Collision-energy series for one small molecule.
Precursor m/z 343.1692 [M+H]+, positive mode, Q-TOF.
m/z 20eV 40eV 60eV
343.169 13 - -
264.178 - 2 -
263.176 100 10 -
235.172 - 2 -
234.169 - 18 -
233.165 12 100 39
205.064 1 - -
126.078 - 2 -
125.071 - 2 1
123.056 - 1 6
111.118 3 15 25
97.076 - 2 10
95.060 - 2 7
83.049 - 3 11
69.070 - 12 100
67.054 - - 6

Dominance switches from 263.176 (C15H23N2O2+) to 69.070 (C5H9+) across the collision energy range.
FORMULA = C16H26N2O4S
SMILES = CC1(C)CCC(c2nc(C3(S(C)(=O)=O)CCOCC3)no2)CC1
